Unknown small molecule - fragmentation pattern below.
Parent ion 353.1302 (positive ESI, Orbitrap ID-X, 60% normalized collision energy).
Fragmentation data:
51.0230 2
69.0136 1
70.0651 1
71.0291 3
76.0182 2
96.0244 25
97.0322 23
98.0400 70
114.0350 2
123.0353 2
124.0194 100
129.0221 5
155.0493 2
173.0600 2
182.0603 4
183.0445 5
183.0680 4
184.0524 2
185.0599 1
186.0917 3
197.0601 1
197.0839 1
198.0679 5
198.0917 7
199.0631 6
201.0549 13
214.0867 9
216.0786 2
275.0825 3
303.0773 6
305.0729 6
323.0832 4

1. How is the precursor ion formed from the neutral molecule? [M+H]+
2. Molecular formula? C20H17FN2O3
3. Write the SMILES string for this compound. COc1ccc(OC)c(-c2ccc(NC(=O)c3ccncc3F)cc2)c1
4. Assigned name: Synta66
